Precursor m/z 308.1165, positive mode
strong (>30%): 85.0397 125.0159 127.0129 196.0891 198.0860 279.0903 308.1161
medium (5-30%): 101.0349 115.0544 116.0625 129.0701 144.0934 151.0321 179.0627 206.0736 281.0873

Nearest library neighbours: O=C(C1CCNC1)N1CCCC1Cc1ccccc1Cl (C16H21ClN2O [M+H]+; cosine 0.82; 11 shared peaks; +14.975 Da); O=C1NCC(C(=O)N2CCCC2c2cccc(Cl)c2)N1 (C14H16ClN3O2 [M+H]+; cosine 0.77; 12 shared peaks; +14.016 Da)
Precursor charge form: [M+H]+
Possible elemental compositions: C15H18ClN3O2 (+1.5 ppm), C12H19ClFN3O3 (-2.2 ppm), C10H19Cl2N7 (+4.3 ppm), C21H13N3 (-5.6 ppm), C13H17ClF3N3 (+9.5 ppm); 41 CHNOPSFCl formulas within 10 ppm
Based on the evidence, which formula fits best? C15H18ClN3O2
Which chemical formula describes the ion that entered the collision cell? C15H19ClN3O2+
Ring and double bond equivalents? 8
Structure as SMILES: O=C1NCC(C(=O)N2CCCC2Cc2ccccc2Cl)N1
Best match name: 4-{2-[(2-chlorophenyl)methyl]pyrrolidine-1-carbonyl}imidazolidin-2-one
Which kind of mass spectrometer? Bruker timsTOF Pro 2
Energy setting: 20/40/60 eV combined
Collision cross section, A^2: 166.3
